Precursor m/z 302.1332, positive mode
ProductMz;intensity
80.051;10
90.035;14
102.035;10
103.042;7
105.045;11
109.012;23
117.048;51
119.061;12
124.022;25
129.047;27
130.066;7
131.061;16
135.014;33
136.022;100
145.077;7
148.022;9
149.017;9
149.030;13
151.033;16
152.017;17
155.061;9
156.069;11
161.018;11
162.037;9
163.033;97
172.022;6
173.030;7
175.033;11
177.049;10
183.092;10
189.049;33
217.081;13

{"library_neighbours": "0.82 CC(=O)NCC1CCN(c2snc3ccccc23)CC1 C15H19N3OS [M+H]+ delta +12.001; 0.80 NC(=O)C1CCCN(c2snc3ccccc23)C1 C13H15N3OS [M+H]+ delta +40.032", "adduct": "[M+H]+", "formula": "C16H19N3OS", "precursor_ion": "C16H20N3OS+", "smiles": "O=C(NC1CC1)C1CCCN(c2snc3ccccc23)C1", "instrument": "Bruker timsTOF Pro 2", "collision_energy": "60 eV", "ccs": "168.9"}
